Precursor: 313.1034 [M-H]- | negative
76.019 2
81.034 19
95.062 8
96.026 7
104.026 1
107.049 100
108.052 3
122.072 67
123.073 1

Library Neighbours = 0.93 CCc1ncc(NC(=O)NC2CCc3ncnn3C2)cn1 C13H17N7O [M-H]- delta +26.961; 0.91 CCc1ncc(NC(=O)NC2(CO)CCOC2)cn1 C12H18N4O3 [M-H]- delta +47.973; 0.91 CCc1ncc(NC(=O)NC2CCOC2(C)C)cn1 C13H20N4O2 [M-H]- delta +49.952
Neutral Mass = 314.1103
Formula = C12H13F3N6O
Fragments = 122.072 C6H8N3-, 95.062 C5H7N2-
Groups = urea, pyrazole, pyrimidine, trifluoromethyl
Name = 1-(2-ethylpyrimidin-5-yl)-3-[1-(2,2,2-trifluoroethyl)-1H-pyrazol-3-yl]urea
Smiles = CCc1ncc(NC(=O)Nc2ccn(CC(F)(F)F)n2)cn1
Instrument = Bruker timsTOF Pro 2
Collision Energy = 60 eV
Ccs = 173.6
